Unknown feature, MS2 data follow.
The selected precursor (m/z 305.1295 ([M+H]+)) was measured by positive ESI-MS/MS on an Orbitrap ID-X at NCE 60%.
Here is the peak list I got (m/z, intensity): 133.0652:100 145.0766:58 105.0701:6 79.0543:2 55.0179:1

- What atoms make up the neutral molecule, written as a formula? C19H16N2O2
- Canonical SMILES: N(C(=O)Cc1ccc2c(c1)CCO2)c1cccc2cccnc12
